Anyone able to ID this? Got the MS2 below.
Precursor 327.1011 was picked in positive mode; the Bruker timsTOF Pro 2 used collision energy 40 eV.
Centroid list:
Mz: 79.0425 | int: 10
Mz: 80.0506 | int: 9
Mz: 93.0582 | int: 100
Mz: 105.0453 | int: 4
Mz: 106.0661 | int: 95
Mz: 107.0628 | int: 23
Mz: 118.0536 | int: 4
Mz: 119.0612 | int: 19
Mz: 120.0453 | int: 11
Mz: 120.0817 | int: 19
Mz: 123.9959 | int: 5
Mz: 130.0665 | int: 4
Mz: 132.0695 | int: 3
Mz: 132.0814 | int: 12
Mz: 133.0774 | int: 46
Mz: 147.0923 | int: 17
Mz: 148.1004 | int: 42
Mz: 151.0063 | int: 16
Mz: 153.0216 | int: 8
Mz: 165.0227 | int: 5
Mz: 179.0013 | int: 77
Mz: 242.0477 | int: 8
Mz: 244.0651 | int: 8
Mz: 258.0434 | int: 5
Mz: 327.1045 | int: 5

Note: [M+H]+ assumed; M = 327.1011 - 1.0073 = 326.0938 Da.
80 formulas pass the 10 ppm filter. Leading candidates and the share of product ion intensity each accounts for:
C17H15ClN4O +1.2 ppm, 100%
C16H15N4O2P +1.7 ppm, 100%
C15H19FN2OS2 +4.7 ppm, 99%
C17H15ClN4O and C16H15N4O2P explain the fragments about equally well. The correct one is C17H15ClN4O (+1.2 ppm, RDBE 12).
Explaining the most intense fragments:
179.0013 C8H4ClN2O+, loss of C9H12N2
151.0063 C7H4ClN2+, loss of C10H12N2O
148.1004 C9H12N2+, loss of C8H4ClN2O
147.0923 C9H11N2+, loss of C8H5ClN2O
132.0814 C9H10N+, loss of C8H6ClN3O
119.0612 C7H7N2+, loss of C10H9ClN2O
93.0582 C6H7N+, loss of C11H9ClN3O
Which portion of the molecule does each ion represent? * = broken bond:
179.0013 *C(=O)c1cc2cc(Cl)ccn2n1
151.0063 *c1cc2cc(Cl)ccn2n1
148.1004 *N(Cc1ccncc1)C1CC1
147.0923 *N(Cc1ccncc1)C1CC1
Pretty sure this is 5-chloro-N-cyclopropyl-N-[(pyridin-4-yl)methyl]pyrazolo[1,5-a]pyridine-2-carboxamide, C17H15ClN4O, SMILES O=C(c1cc2cc(Cl)ccn2n1)N(Cc1ccncc1)C1CC1.
